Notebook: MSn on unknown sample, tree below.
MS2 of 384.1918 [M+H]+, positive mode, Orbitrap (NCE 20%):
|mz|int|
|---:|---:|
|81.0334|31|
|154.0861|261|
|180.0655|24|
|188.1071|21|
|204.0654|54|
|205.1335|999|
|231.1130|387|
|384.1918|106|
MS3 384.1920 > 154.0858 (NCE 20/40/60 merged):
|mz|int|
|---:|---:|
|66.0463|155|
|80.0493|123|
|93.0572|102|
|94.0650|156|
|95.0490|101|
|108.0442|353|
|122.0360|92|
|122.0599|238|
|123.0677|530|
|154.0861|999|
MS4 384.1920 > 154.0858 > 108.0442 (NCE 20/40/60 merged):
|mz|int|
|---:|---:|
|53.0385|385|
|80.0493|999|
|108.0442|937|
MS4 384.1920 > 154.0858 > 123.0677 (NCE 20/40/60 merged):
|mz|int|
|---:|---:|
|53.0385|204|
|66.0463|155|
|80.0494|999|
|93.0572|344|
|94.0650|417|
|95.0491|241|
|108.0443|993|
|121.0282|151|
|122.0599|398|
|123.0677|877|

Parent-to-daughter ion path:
C21H26N3O4+ -(C13H14N2O2)-> C8H12NO2+ -(C2H6O)-> C6H6NO+
C21H26N3O4+ -(C13H14N2O2)-> C8H12NO2+ -(CH3O)-> C7H9NO+
Question: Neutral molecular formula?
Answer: C21H25N3O4
Question: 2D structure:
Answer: COc1ccc(NC(=O)NCC2CC(=O)N(c3ccc(C)cc3)C2)cc1OC
